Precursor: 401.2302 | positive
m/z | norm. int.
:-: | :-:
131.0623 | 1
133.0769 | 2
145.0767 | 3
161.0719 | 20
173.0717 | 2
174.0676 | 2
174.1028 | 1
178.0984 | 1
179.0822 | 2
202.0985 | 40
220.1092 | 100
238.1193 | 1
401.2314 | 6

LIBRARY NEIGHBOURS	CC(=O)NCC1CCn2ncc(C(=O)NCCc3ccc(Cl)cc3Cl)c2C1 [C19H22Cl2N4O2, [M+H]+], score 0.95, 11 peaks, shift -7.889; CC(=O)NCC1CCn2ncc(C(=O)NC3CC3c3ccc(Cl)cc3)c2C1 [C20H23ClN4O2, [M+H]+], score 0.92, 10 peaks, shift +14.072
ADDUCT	[M+H]+
FORMULA	C20H28N6O3
PRECURSOR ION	C20H29N6O3+
FRAGMENTS	220.1092 C11H14N3O2+; 202.0985 C11H12N3O+; 161.0719 C9H9N2O+
SMILES	CC(C)C(NC(=O)c1cnn2c1CC(CNC(C)=O)CC2)c1nc(C2CC2)no1
INSTRUMENT	Bruker timsTOF Pro 2
COLLISION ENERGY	20/40/60 eV combined
CCS	200.4
